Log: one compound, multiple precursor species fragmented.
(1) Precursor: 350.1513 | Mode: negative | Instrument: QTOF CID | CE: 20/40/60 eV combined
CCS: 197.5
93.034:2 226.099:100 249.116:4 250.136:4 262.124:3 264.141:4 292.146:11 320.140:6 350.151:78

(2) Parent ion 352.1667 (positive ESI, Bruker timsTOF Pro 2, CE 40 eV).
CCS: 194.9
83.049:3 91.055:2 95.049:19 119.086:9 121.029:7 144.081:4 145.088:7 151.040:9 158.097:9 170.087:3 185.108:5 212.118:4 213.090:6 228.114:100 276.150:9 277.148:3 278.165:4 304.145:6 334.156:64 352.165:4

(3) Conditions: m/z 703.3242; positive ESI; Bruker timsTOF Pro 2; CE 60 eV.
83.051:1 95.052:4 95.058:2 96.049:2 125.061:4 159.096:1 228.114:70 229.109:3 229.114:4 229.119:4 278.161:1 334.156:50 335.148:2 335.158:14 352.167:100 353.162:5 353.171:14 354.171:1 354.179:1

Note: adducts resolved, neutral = 351.1586 from 350.1513 as [M-H]-, 351.1594 from 352.1667 as [M+H]+, 351.1585 from 703.3242 as [2M+H]+.
What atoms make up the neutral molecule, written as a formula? C20H21N3O3
Major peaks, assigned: from the [M-H]- precursor, 320.140 C19H18N3O2-; 292.146 C18H18N3O-; 250.136 C16H16N3-; 226.099 C13H12N3O-
Molecular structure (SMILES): Cc1cc(C)c(-c2cc(NC(=O)c3occ4c3CCOC4)[nH]n2)cc1C
